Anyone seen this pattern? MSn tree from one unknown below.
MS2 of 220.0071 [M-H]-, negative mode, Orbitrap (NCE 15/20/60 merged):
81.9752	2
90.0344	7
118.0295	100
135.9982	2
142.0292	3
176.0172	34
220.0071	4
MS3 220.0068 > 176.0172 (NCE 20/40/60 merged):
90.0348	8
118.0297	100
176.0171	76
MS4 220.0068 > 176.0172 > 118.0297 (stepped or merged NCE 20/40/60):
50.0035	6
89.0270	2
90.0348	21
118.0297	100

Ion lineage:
C10H6NO3S- -(CO2)-> C9H6NOS- -(C2H2S)-> C7H4NO-
Empirical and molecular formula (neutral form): C10H7NO3S
Structure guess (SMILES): O=C(O)c1csc(-c2ccc(O)cc2)n1
